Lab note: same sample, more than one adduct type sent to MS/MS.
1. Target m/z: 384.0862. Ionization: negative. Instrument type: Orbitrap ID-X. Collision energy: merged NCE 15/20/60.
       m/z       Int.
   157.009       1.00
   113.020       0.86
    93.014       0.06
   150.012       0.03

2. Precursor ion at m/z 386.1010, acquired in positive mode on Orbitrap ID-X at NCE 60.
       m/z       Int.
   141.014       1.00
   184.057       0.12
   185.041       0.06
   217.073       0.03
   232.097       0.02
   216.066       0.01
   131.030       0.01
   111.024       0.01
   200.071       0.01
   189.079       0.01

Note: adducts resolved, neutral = 385.0935 from 384.0862 as [M-H]-; 385.0937 from 386.1010 as [M+H]+.
1. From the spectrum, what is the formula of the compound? C18H15F4NO4
2. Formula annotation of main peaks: from the [M+H]+ precursor, 185.041 C9H7F2O2+; 184.057 C9H8F2NO+; 141.014 C7H3F2O+
3. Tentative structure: C(COCCOC(=O)c1ccc(F)c(F)c1)NC(=O)c1ccc(F)c(F)c1
